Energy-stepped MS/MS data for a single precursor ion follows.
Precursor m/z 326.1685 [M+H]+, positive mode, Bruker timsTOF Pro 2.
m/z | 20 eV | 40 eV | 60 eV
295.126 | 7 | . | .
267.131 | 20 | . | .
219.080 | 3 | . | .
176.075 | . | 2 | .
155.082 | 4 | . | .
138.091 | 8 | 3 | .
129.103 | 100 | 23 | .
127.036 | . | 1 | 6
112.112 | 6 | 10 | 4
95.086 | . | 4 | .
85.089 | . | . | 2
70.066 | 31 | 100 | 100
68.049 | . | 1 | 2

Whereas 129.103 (C6H13N2O+) is the most intense fragment under gentle conditions, 70.066 (C4H8N+) prevails under harsh ones.
- Assign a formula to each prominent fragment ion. 267.131 C14H17F2N2O+; 129.103 C6H13N2O+; 70.066 C4H8N+
- Give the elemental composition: C16H21F2N3O2
- Structural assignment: CNC(=O)C1CCCN1C(=O)NCC(C)c1ccc(F)c(F)c1
